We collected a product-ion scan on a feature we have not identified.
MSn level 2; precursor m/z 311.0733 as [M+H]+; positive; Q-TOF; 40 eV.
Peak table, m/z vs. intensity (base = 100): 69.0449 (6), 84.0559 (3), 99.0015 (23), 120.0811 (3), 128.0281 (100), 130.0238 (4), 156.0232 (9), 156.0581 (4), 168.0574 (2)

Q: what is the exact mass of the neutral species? 310.0655
Which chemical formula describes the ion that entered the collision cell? C13H16ClN4OS+
What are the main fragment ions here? 156.0581 C8H11ClN+; 156.0232 C5H6N3OS+; 128.0281 C4H6N3S+; 99.0015 C3H3N2S+; 84.0559 C3H6N3+
The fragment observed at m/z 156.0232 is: C5H6N3OS+
What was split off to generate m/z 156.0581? C5H5N3OS
Which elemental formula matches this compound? C13H15ClN4OS
What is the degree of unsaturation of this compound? 8
What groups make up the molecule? amide, thioether, benzene ring, aryl chloride
Deduced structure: Cc1cc(C)c(NC(=O)CSc2nnc(C)[nH]2)c(Cl)c1
